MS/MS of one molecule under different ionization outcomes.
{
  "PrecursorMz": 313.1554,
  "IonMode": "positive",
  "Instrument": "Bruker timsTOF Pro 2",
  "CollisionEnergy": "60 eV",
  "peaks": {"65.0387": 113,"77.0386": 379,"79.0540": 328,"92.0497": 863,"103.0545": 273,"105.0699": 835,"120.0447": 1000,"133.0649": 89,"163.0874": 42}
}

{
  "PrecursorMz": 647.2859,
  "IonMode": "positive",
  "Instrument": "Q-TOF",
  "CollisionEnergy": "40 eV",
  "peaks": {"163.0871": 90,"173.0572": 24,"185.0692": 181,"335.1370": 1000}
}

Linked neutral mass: 312.1481 from 313.1554 as [M+H]+, 312.1483 from 647.2859 as [2M+Na]+
What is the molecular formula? C18H20N2O3
Fragment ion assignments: from the [2M+Na]+ precursor, 335.1370 C18H20N2NaO3+, 185.0692 C9H10N2NaO+, 163.0871 C9H11N2O+
Candidate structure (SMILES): Cc1ccc(C)c(C(=O)Nc2ccc(C(=O)NCCO)cc2)c1
